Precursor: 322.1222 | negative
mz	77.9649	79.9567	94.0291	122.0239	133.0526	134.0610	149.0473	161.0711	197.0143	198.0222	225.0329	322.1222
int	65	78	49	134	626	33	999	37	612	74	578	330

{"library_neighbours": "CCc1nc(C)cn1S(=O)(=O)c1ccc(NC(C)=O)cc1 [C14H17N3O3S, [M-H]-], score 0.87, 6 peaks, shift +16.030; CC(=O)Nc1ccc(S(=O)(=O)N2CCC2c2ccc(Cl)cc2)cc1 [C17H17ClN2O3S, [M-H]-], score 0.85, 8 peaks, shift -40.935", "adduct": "[M-H]-", "formula": "C15H21N3O3S", "fragments": "225.0329 C9H9N2O3S-, 198.0222 C8H8NO3S-, 197.0143 C8H7NO3S-, 133.0526 C8H7NO-, 79.9567 O3S-", "rdbe": "7", "smiles": "CC(=O)Nc1ccc(S(=O)(=O)N2CC(N3CCCC3)C2)cc1", "instrument": "Orbitrap ID-X", "collision_energy": "45% (normalized)"}
